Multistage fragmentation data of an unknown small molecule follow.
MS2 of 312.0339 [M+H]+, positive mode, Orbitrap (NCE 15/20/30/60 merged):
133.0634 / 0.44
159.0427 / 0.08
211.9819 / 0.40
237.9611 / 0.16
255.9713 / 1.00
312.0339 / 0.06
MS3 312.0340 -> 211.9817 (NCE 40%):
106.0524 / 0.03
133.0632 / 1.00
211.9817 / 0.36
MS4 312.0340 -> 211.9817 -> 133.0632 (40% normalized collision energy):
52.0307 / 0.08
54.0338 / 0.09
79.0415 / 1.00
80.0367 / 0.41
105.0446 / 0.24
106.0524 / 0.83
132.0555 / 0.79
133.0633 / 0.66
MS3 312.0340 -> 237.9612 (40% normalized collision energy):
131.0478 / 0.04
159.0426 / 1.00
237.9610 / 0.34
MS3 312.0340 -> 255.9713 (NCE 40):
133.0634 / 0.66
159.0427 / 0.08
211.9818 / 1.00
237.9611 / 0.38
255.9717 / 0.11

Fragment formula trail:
C12H15BrN3O2+ -(C5H8O2)-> C7H7BrN3+ -(Br)-> C7H7N3+
C12H15BrN3O2+ -(C4H10O)-> C8H5BrN3O+
C12H15BrN3O2+ -(C4H8)-> C8H7BrN3O2+
What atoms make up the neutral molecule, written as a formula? C12H14BrN3O2. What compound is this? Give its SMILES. CC(C)(C)OC(=O)Nc1ccc2ncc(Br)n2c1.
